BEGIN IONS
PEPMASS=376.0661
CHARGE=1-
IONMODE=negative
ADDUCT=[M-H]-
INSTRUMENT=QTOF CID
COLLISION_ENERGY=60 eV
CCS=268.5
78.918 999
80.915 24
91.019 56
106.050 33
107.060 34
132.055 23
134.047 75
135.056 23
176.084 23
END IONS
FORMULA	C17H20BrN3O2
RDBE	9
SMILES	CC1Cc2c(C(=O)N(C)Cc3ccc(Br)cc3)n[nH]c2C(C)O1
